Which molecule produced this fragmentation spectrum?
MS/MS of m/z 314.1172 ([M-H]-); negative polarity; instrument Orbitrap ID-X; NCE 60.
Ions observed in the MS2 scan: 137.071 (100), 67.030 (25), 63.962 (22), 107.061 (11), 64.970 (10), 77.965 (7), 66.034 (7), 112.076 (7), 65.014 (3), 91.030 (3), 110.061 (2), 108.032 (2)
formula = C13H21N3O4S
smiles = O=S(=O)(NC1CCC(O)CC1)c1cnn(C2CCOC2)c1
name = 1-(oxolan-3-yl)-N-[(1r,4r)-4-hydroxycyclohexyl]-1H-pyrazole-4-sulfonamide
